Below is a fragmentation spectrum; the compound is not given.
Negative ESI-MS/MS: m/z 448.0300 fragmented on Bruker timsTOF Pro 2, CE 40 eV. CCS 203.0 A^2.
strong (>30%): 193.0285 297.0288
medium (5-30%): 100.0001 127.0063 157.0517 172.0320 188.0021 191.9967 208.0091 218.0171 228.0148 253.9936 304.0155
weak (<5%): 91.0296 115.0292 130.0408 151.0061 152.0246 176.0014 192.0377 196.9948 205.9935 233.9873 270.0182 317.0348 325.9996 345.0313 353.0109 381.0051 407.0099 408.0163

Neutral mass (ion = [M-H]-): 448.0300 + 1.0073 = 449.0373 Da.
Mass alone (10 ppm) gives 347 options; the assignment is C18H11Cl2F2N7O, error +0.6 ppm, RDBE 15.
Explained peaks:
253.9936 C10H3ClF2N3O-, loss of C8H7ClN4
228.0148 C9H5ClF2N3-, loss of C9H5ClN4O
193.0285 C8H6ClN4-, loss of C10H4ClF2N3O
188.0021 C9H3ClN3-, loss of C9H7ClF2N4O
172.0320 C9H3FN3-, loss of C9H7Cl2FN4O
157.0517 C8H5N4-, loss of C10H5Cl2F2N3O
100.0001 C4F2N-, loss of C14H10Cl2N6O
Fragment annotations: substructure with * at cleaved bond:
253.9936 *C(=O)c1cnn(-c2ncccc2Cl)c1C(F)F
228.0148 *c1cnn(-c2ncccc2Cl)c1C(F)F
193.0285 *Nc1ccc(-n2cncn2)c(Cl)c1
157.0517 *Nc1ccc(-n2cncn2)c(*)c1
Structure: O=C(Nc1ccc(-n2cncn2)c(Cl)c1)c1cnn(-c2ncccc2Cl)c1C(F)F (C18H11Cl2F2N7O).
